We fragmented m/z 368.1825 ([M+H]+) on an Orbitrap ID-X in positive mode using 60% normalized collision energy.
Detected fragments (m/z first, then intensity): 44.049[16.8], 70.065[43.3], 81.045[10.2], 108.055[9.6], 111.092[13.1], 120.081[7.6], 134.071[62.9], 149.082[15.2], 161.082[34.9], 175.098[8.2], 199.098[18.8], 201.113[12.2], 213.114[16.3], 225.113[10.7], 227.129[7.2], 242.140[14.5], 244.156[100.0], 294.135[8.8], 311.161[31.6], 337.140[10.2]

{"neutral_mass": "367.1757", "precursor_ion": "C18H22N7O2+", "fragments": "244.156 C13H18N5+, 213.114 C12H13N4+, 199.098 C11H11N4+, 161.082 C8H9N4+, 149.082 C7H9N4+, 134.071 C7H8N3+, 70.065 C4H8N+, 44.049 C2H6N+", "diagnostic_ions": "70.065 = pyrrolinium (proline/pyrrolidine immonium)", "formula": "C18H21N7O2", "rdbe": "12", "groups": "aniline nitrogen; pyrrolidine; pyrazole; pyrimidine", "smiles": "c1(=O)cc(N2CC3CN(c4nccn5nc(C)cc45)CC3C2)[nH]c(=O)n1C"}
